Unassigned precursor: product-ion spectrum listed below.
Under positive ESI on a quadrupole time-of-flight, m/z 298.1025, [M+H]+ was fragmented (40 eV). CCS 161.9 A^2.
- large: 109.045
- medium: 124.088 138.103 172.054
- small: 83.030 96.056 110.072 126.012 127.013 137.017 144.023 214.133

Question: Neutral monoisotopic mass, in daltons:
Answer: 297.0947
Question: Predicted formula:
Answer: C13H16FN3O2S
Question: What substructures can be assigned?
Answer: aniline nitrogen, sulfonamide, benzene ring, pyrazole, aryl fluoride
Question: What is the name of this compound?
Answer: N-(5-ethyl-4-methyl-1H-pyrazol-3-yl)-1-(4-fluorophenyl)methanesulfonamide
Question: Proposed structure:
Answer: C(C)c1[nH]nc(NS(=O)(=O)Cc2ccc(F)cc2)c1C
